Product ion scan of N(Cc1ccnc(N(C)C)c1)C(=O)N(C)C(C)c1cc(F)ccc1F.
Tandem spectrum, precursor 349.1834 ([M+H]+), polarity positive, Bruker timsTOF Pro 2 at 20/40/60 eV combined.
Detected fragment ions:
349.184	45	C18H23F2N4O+
178.098	100	C9H12N3O+
176.082	7	C9H10N3O+
163.075	8	C8H9N3O+
162.066	3	C8H8N3O+
150.103	3	C8H12N3+
136.100	11	C8H12N2+
135.056	7	C7H7N2O+
134.048	8	C7H6N2O+
